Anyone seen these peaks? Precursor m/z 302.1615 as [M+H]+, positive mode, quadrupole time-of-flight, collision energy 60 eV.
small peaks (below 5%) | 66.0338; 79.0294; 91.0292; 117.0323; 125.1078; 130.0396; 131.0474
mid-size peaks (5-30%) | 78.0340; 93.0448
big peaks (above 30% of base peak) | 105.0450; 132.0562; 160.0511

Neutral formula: C15H19N5O2. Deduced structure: Cc1ccn2ncc(C(=O)N(C)CCN3CCCC3=O)c2n1. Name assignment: N,5-dimethyl-N-[2-(2-oxopyrrolidin-1-yl)ethyl]pyrazolo[1,5-a]pyrimidine-3-carboxamide.
